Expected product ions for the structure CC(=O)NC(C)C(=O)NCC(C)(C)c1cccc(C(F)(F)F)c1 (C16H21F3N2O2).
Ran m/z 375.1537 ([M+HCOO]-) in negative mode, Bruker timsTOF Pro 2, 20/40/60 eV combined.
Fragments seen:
(329.1485,1000) = C16H20F3N2O2-
(287.1369,165)
(187.0735,281) = C10H10F3-
CCS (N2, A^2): 184.1
